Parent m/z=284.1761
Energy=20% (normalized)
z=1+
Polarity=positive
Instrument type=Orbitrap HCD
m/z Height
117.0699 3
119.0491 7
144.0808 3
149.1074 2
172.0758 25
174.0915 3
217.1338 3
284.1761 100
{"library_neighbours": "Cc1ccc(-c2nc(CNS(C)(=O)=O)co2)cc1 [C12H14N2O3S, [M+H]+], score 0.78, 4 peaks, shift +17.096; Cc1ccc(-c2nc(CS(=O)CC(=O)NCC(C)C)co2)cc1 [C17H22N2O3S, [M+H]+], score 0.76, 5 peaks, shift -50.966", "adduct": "[M+H]+", "formula": "C17H21N3O", "rdbe": "9", "smiles": "Cc1ccc(-c2nc(CN3CC4CNCC4C3)co2)cc1"}
